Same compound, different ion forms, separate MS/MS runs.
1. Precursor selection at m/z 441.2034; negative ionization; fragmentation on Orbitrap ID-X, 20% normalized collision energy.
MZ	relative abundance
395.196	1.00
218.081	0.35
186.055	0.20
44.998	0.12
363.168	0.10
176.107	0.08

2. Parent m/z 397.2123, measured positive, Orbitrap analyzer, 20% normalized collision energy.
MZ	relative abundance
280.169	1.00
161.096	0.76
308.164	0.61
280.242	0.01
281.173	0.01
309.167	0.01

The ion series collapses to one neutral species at 396.2052 from 441.2034 as [M+HCOO]-; 396.2050 from 397.2123 as [M+H]+.
FORMULA: C23H28N2O4
FRAGMENTS: from the [M+HCOO]- precursor, 395.196 C23H27N2O4-, 44.998 CHO2-
SMILES: COC(=O)CNC(=O)C(Cc1ccccc1)NC(=O)c1ccc(C(C)(C)C)cc1
